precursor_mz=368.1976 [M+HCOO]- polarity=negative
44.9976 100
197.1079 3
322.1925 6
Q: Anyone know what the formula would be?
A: C20H25N3O
Q: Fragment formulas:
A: 322.1925 C20H24N3O-; 197.1079 C13H13N2-
Q: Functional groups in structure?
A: urea, benzene ring, pyridine
Q: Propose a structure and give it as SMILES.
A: c1ccc(NC(=O)NC2CCCCC2)cc1CCc1ccccn1
Q: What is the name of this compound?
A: N-cyclohexyl-N'-{3-[2-(2-pyridinyl)ethyl]phenyl}urea
Q: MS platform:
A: Orbitrap ID-X
Q: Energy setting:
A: NCE 20
